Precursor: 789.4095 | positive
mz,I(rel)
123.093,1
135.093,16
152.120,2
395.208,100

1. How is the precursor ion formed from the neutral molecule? [2M+H]+
2. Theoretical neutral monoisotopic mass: 394.2005
3. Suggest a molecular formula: C22H26N4O3
4. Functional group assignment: amide, benzene ring, pyridine, indole
5. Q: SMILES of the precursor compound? CCOc1cc2c(c3[nH]c(C(=O)NCc4ccc(N(C)C)nc4)cc13)OC(C)C2
6. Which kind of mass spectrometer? Bruker timsTOF Pro 2
7. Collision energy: 20/40/60 eV combined
8. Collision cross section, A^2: 272.7
